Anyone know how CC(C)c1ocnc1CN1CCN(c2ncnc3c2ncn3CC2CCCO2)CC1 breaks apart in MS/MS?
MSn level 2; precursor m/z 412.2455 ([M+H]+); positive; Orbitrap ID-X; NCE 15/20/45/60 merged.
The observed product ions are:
SMALL PEAKS, <5%: 96.0442 [C5H6NO+] / 96.0806 [C6H10N+] / 79.0541 / 54.0338 [C3H4N+] / 97.0647 / 188.0930 [C9H10N5+] / 69.0698 [C5H9+] / 220.1194 [C10H14N5O+] / 289.1772 [C14H21N6O+]
MID-SIZE PEAKS, 5-30%: 246.1349 [C12H16N5O+] / 124.0755 [C7H10NO+] / 82.0286 [C4H4NO+] / 43.0179 [C2H3O+]
BIG PEAKS, >30%: 412.2451 [C21H30N7O2+] / 162.0773 [C7H8N5+]
